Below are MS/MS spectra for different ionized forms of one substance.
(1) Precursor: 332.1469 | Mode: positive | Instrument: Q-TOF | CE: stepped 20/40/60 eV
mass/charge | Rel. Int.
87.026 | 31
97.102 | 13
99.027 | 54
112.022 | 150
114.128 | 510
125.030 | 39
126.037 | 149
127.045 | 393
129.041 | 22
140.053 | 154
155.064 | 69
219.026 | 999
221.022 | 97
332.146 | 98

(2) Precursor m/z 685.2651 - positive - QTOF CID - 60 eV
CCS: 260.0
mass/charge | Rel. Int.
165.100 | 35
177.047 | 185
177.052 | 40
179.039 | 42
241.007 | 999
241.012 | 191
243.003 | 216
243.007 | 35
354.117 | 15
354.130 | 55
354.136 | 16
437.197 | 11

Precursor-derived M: 331.1396 from 332.1469 as [M+H]+, 331.1379 from 685.2651 as [2M+Na]+.
Formula: C14H25N3O2S2
Fragments: from the [M+H]+ precursor, 219.026 C7H11N2O2S2+; 140.053 C7H10NS+; 127.045 C6H9NS+; 114.128 C7H16N+; 112.022 C5H6NS+
Smiles: CCc1cnc(CCNS(=O)(=O)N2CC(C)CC(C)C2)s1
